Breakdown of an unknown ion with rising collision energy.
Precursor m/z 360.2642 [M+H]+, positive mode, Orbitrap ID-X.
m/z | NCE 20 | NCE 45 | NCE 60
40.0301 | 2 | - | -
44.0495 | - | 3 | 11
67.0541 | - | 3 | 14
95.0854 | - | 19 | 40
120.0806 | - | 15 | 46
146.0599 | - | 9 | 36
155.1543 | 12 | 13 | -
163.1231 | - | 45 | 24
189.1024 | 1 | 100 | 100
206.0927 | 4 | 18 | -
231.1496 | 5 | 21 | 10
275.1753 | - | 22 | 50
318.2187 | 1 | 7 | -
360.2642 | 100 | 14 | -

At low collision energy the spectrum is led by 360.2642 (C21H34N3O2+); at high energy, 189.1024 (C11H13N2O+) takes over.
Fragments: 275.1753 C16H23N2O2+; 231.1496 C14H19N2O+; 189.1024 C11H13N2O+; 163.1231 C10H15N2+; 146.0599 C9H8NO+; 120.0806 C8H10N+; 95.0854 C7H11+; 67.0541 C5H7+
Formula: C21H33N3O2
Smiles: CC(C)N1CCN(c2ccc(C(=O)NCC3CCCCC3O)cc2)CC1
